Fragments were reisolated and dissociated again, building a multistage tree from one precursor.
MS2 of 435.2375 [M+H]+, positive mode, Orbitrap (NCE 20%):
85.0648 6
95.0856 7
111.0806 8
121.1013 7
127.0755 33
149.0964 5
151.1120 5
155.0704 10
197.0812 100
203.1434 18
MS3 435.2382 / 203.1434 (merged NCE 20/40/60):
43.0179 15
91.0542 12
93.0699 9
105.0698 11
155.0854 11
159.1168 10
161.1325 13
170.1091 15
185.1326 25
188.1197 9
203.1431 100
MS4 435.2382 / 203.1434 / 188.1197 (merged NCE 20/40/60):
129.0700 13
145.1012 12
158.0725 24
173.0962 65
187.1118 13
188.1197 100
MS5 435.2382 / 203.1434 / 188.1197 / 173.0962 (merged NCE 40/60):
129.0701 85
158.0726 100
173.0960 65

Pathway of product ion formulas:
C24H35O7+, minus C10H16O6 gives C14H19O+, minus CH3 gives C13H16O+, minus CH3 gives C12H13O+
1. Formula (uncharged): C24H34O7
2. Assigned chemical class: Fatty alcohols
3. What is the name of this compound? Verrucosidinol
4. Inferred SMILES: COc1c(C)c(C(C)(O)C(O)C(C)=CC(C)=CC2(C)OC(C)C3(C)OC23)oc(=O)c1C
